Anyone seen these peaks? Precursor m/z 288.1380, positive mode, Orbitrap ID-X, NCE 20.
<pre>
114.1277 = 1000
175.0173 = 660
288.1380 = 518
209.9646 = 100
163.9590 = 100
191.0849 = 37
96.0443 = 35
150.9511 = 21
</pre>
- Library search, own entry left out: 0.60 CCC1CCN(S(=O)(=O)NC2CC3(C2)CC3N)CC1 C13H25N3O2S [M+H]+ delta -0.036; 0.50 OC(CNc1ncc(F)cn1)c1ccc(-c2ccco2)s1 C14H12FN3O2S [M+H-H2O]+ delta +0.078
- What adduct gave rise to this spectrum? [M+H]+
- Monoisotopic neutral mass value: 287.1304
- Suggest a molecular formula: C12H21N3O3S
- Common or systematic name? 4-ethyl-N-[(4-methyl-1,3-oxazol-5-yl)methyl]piperidine-1-sulfonamide
- 2D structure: CCC1CCN(S(=O)(=O)NCc2ocnc2C)CC1
